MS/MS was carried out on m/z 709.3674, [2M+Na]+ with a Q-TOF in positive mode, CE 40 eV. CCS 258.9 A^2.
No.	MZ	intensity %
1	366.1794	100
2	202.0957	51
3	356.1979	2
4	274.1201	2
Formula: C19H25N3O3
Smiles: Cc1c(C)c2c(c(C)c1O)CCC(C)(C(=O)N(C)c1ccn(C)n1)O2
